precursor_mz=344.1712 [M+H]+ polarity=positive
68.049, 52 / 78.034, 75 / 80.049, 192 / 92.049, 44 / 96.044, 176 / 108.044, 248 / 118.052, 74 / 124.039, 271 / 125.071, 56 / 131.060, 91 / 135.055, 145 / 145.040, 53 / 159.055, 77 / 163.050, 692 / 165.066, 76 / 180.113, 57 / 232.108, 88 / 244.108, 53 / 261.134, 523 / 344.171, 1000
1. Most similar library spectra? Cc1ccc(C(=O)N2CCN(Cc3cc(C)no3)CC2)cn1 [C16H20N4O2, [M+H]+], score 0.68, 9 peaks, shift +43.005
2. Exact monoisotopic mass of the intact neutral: 343.1644
3. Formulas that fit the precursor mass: C14H25ClF3N3O (+0.3 ppm), C17H21N5O3 (-1.5 ppm), C12H24F3N5OS (-4.2 ppm); 22 CHNOPSFCl formulas within 5 ppm
4. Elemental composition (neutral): C17H21N5O3
5. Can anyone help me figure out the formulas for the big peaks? 261.134 C13H17N4O2+; 232.108 C12H14N3O2+; 163.050 C8H7N2O2+; 135.055 C7H7N2O+; 131.060 C8H7N2+; 108.044 C6H6NO+; 96.044 C5H6NO+; 80.049 C5H6N+
6. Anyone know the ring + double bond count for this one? 10
7. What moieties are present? amide; tertiary amine; pyridine; piperazine
8. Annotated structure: CNC(=O)c1ccc(C(=O)N2CCN(Cc3cc(C)no3)CC2)cn1
9. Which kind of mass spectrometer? Orbitrap ID-X
10. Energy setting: merged NCE 15/20/30/60
